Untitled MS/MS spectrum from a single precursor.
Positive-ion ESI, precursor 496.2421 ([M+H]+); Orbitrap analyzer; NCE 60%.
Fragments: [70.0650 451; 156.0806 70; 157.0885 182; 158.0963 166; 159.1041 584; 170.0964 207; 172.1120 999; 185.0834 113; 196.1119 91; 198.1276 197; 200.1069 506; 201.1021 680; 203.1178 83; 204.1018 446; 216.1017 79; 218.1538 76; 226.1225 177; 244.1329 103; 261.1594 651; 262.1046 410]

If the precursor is [M+H]+, then M = 496.2421 - 1.0073 = 495.2348 Da.
Q: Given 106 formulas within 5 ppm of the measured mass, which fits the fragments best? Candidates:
C23H35ClFN7S +0.2 ppm, 93%
C25H32F3N3O4 +0.7 ppm, 100%
C20H30FN9O5 -1.2 ppm, 100%
C23H29N9O4 +1.2 ppm, 100%
C21H31F2N9OS +1.6 ppm, 100%
On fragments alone C25H32F3N3O4 and C23H29N9O4 are a draw. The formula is C25H32F3N3O4 (+0.7 ppm, RDBE 10).
Interpretation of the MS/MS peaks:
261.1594 C15H21N2O2+, loss of C10H12F3NO2
201.1021 C12H13N2O+, loss of C13H20F3NO3
200.1069 C13H14NO+, loss of C12H19F3N2O3
172.1120 C12H14N+, loss of C13H19F3N2O4
159.1041 C11H13N+, loss of C14H20F3N2O4
Substructure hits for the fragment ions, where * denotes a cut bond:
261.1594 *C(C)Cc1cc2c(c(C(N)=O)c1)N(CCCO)CC2
The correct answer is Silodosin, C25H32F3N3O4, SMILES CC(Cc1cc2c(c(C(N)=O)c1)N(CCCO)CC2)NCCOc1ccccc1OCC(F)(F)F.
What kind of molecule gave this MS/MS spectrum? Organoheterocyclic compounds > Indoles and derivatives > Indolecarboxylic acids and derivatives
